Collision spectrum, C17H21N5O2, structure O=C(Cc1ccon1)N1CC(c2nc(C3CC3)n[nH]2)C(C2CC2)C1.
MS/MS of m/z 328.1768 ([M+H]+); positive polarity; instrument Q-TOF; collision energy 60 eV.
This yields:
- 190.135: 0.84 "C11H16N3+"
- 174.103: 0.45 "C10H12N3+"
- 162.103: 0.42 "C9H12N3+"
- 160.088: 0.91 "C9H10N3+"
- 148.088: 1.00 "C8H10N3+"
- 136.088: 0.77 "C7H10N3+"
- 123.079: 0.52 "C8H11O+"
- 122.072: 0.33 "C6H8N3+"
- 110.097: 0.32 "C7H12N+"
- 110.072: 0.63 "C5H8N3+"
- 110.024: 0.38 "C5H4NO2+"
- 82.029: 0.46 "C4H4NO+"
Collision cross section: 173.0
